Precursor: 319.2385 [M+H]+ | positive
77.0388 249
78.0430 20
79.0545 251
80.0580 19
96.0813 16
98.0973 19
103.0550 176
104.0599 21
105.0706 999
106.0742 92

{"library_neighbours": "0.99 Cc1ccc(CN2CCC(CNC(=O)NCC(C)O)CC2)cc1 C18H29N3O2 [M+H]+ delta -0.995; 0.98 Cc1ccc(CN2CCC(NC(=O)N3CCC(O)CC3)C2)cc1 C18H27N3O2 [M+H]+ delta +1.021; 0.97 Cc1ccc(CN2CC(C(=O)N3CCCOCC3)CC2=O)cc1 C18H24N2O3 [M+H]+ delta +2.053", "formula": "C19H30N2O2", "fragments": "105.0706 C8H9+; 103.0550 C8H7+; 79.0545 C6H7+; 77.0388 C6H5+", "diagnostic_ions": "77.0388 = phenyl", "smiles": "c1cc(CN2CCC(CNC(=O)C(O)C(C)C)CC2)ccc1C", "name": "(2R)-2-hydroxy-3-methyl-N-({1-[(4-methylphenyl)methyl]piperidin-4-yl}methyl)butanamide", "instrument": "Bruker timsTOF Pro 2", "collision_energy": "60 eV", "ccs": "178.8"}
